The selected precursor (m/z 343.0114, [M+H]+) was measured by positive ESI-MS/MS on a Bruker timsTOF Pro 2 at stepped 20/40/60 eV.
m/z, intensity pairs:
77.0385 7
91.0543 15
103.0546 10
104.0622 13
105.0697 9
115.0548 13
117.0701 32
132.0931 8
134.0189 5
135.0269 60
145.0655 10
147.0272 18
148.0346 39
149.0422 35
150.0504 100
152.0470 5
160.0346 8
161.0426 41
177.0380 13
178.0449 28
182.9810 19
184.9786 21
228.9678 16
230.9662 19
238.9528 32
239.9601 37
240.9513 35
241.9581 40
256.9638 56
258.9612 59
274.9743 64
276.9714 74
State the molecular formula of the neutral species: C13H15BrN2O2S. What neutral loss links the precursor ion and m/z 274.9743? C3H4N2. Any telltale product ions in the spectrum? 91.0543 = benzyl/tropylium, 77.0385 = phenyl. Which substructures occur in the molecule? benzene ring, pyrazole, aryl bromide. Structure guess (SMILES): Cc1cc(S(=O)(=O)n2cccn2)c(C(C)C)cc1Br.
